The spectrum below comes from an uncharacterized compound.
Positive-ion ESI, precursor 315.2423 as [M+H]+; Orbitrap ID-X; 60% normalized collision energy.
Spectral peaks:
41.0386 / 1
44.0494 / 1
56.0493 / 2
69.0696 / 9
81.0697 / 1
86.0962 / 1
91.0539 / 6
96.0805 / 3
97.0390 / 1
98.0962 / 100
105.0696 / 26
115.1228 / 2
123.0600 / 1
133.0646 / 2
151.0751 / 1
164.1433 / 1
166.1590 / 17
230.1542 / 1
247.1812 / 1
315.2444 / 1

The [M+H]+ assignment implies a neutral mass of 315.2423 - 1.0073 = 314.2350 Da.
Of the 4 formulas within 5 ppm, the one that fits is C20H30N2O (-2.5 ppm, RDBE 7).
Breaking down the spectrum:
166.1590 C11H20N+, loss of C9H11NO
105.0696 C8H9+, loss of C12H22N2O
98.0962 C6H12N+, loss of C14H19NO
91.0539 C7H7+, loss of C13H24N2O; benzyl/tropylium
69.0696 C5H9+, loss of C15H22N2O
Pieces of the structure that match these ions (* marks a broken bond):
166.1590 *CC1CCN(C2CCCC2)CC1
105.0696 *CCc1ccccc1
91.0539 *Cc1ccccc1
69.0696 *C1CCCC1
The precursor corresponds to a C20H30N2O species with structure O=C(CCc1ccccc1)NCC1CCN(C2CCCC2)CC1.
Isomeric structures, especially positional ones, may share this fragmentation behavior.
